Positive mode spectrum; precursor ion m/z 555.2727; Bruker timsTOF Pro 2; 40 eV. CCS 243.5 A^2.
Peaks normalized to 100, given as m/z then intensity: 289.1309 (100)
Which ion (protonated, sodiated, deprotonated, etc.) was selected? [2M+Na]+. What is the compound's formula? C17H18N2O.
